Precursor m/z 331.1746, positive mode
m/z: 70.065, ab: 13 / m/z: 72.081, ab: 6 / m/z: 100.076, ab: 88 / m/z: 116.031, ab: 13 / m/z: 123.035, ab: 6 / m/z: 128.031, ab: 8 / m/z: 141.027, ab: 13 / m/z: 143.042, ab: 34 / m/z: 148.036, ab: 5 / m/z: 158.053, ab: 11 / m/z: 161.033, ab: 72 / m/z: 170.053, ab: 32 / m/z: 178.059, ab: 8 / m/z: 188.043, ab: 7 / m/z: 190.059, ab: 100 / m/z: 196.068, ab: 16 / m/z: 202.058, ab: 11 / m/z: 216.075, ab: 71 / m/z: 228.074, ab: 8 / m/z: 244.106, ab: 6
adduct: [M+H]+
candidate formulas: C15H21F3N4O (+1.7 ppm), C9H26N6O5S (-3.7 ppm), C14H25F3O5 (+5.8 ppm), C20H26O2S (+6.0 ppm), C15H27ClN4S (+8.6 ppm); 42 CHNOPSFCl formulas within 10 ppm
formula: C15H21F3N4O
precursor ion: C15H22F3N4O+
smiles: Cc1cc(C(F)(F)F)nc(N2CCC(CN3CCOCC3)C2)n1
instrument: Bruker timsTOF Pro 2
collision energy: 60 eV
ccs: 167.7
